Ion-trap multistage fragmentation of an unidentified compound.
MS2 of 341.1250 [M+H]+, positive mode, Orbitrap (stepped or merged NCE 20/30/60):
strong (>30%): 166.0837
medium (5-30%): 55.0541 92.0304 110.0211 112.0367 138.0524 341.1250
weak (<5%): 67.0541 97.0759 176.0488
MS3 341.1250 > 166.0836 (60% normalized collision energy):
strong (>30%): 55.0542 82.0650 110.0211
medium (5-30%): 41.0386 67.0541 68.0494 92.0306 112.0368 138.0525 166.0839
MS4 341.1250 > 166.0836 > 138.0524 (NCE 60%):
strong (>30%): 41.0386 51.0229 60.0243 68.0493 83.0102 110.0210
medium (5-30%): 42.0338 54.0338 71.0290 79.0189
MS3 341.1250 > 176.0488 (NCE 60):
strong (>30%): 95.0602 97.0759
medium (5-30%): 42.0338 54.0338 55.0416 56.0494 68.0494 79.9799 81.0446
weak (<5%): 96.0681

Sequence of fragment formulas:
C12H20F3N4O2S+ -(C5H9N3O2S)-> C7H11F3N+ -(C2H4)-> C5H7F3N+
C12H20F3N4O2S+ -(C7H10F3N)-> C5H10N3O2S+
1. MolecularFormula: C12H19F3N4O2S
2. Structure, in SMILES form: Cc1cnn(C)c1S(=O)(=O)NC1CCN(CC(F)(F)F)CC1
